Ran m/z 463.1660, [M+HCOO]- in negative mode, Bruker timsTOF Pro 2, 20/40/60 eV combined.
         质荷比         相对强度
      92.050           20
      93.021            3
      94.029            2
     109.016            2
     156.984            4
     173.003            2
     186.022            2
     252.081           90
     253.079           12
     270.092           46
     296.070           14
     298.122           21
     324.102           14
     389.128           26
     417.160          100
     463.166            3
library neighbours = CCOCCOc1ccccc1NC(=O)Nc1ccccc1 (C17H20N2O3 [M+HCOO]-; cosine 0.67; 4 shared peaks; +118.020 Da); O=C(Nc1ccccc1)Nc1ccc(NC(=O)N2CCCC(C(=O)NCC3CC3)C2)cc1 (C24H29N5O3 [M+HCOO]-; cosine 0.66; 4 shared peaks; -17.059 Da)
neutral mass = 418.1675
formula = C20H26N4O4S
fragments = 417.160 C20H25N4O4S-, 389.128 C18H21N4O4S-, 298.122 C13H20N3O3S-, 270.092 C11H16N3O3S-, 252.081 C11H14N3O2S-
groups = sulfonamide, urea, benzene ring, pyridine, piperidine
name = 3-({1-[(4-ethoxypyridin-3-yl)sulfonyl]piperidin-2-yl}methyl)-1-phenylurea
smiles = CCOc1ccncc1S(=O)(=O)N1CCCCC1CNC(=O)Nc1ccccc1
